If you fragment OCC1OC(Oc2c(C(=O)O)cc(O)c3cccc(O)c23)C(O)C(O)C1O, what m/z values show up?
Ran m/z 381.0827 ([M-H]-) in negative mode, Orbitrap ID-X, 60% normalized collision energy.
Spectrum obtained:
163.0401 (41), 174.0322 (999), 218.0215 (187)
